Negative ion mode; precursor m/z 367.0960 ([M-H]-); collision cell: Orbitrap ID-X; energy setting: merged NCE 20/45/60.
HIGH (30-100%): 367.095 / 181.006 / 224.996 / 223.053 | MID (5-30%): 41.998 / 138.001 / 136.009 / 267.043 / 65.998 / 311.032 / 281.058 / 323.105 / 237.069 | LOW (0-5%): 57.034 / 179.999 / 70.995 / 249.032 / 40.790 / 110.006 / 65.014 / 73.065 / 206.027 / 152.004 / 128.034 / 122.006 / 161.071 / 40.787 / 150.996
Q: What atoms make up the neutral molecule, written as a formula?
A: C16H20N2O6S
Q: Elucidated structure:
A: Cc1c(C(=O)O)sc2[nH]c(=O)n(C(C)(C)C(=O)OC(C)(C)C)c(=O)c12
